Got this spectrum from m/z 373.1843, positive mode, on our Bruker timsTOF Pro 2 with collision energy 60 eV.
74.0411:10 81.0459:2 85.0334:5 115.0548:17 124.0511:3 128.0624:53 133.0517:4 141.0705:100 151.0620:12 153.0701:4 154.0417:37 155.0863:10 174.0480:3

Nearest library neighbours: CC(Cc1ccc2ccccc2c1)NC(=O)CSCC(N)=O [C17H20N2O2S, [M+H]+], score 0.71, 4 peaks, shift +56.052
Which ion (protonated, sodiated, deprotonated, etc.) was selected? [M+H]+
Formula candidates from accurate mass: C16H34Cl2N2OS (+0.4 ppm), C12H29FN6O2S2 (-1.9 ppm), C20H22F2N4O (+2.3 ppm), C17H29ClN4OS (+5.3 ppm); 74 CHNOPSFCl formulas within 10 ppm
Chemical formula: C20H22F2N4O
Give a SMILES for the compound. Cn1ncc(NC(=O)NCC(C)(C)c2ccc3ccccc3c2)c1C(F)F
